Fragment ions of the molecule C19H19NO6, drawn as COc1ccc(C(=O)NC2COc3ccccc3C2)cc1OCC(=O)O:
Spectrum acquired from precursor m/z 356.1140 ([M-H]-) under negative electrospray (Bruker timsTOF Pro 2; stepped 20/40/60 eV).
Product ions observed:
dominant (> 30 %) | 283.085 [C16H13NO4-] 298.108 [C17H16NO4-]
intermediate (5–30 %) | 108.021 147.070 [C9H9NO-] 356.112 [C19H18NO6-]
minor (≤ 5 %) | 174.055 [C10H8NO2-] 176.035 [C9H6NO3-] 225.055
Ion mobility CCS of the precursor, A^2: 194.5
